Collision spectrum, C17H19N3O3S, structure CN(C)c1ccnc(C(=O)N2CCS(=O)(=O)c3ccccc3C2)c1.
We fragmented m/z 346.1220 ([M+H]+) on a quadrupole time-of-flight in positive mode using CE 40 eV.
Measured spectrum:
94.0658|3
106.0534|4 (C6H6N2+)
121.0769|100 (C7H9N2+)
139.0878|9
149.0719|4 (C8H9N2O+)
192.1141|5 (C10H14N3O+)
346.1240|11 (C17H20N3O3S+)
CCS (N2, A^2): 178.9
